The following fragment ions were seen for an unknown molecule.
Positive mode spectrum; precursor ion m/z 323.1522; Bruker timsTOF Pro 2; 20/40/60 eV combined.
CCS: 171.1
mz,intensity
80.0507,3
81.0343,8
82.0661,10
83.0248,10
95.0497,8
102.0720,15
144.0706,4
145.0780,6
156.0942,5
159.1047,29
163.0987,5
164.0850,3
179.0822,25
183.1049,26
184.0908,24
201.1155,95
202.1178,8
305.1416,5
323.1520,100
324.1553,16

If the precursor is [M+H]+, then M = 323.1522 - 1.0073 = 322.1449 Da.
Candidate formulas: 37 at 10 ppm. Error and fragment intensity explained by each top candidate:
C15H19FN4O3 +2.5 ppm, 95%
C10H20ClFN8O +5.2 ppm, 91%
C9H20FN8O2P +5.7 ppm, 95%
Tied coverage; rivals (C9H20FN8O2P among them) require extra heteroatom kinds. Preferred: C15H19FN4O3, +2.5 ppm, RDBE 8.
Fragment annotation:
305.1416 C15H18FN4O2+, loss of water (H2O)
201.1155 C8H14FN4O+, loss of C7H6O2
183.1049 C8H12FN4+, loss of C7H8O3
159.1047 C6H12FN4+, loss of C9H8O3
156.0942 C7H11FN3+, loss of C8H9NO3
145.0780 C6H10FN2O+, loss of C9H10N2O2
144.0706 C6H9FN2O+, loss of C9H11N2O2
102.0720 C5H9FN+, loss of C10H11N3O3
82.0661 C5H8N+, loss of C10H12FN3O3
The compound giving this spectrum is N-{[(2S,4S)-4-fluoro-1-(5-methyl-1,3,4-oxadiazol-2-yl)pyrrolidin-2-yl]methyl}-3-(furan-3-yl)propanamide, C15H19FN4O3, SMILES Cc1nnc(N2CC(F)CC2CNC(=O)CCc2ccoc2)o1.
